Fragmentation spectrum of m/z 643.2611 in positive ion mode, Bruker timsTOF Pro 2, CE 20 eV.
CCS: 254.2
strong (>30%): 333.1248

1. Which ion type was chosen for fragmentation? [2M+Na]+
2. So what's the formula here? C15H22N2O3S
